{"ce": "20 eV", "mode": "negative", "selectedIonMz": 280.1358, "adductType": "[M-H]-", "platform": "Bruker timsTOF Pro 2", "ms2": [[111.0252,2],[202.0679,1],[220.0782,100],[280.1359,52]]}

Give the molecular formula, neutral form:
C15H20FNO3
Which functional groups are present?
amide, phenol, benzene ring, piperidine, aryl fluoride
Propose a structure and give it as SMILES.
c1c(F)ccc(O)c1C(=O)N1CCCC(OCCC)C1
Substance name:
4-fluoro-2-(3-propoxypiperidine-1-carbonyl)phenol
